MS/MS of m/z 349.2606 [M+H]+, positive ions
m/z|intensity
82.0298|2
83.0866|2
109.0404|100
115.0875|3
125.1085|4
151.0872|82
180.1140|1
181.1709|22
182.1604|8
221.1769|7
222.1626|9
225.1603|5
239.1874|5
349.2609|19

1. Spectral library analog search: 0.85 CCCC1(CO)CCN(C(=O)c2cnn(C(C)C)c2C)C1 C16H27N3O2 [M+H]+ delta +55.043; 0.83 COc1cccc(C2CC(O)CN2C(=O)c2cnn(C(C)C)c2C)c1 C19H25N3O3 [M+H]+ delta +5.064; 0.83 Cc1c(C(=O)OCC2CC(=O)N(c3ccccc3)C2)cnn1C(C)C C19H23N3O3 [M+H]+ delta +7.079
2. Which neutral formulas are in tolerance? C16H33FN4O3 (-1.0 ppm), C19H32N4O2 (+2.3 ppm), C18H36O6 (+6.1 ppm), C14H30F2N8 (-8.1 ppm), C24H32N2 (-9.3 ppm); 13 CHNOPSFCl formulas within 10 ppm
3. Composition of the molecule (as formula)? C19H32N4O2
4. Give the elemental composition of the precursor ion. C19H33N4O2+
5. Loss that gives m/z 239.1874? C7H10O
6. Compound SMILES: C(=O)(NC(C)C(C)NC(=O)c1cn(C(C)C)nc1C)C1CCCCC1
7. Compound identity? N-(3-{[3-methyl-1-(propan-2-yl)-1H-pyrazol-4-yl]formamido}butan-2-yl)cyclohexanecarboxamide
8. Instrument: Bruker timsTOF Pro 2
9. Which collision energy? 20/40/60 eV combined
10. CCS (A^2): 195.8
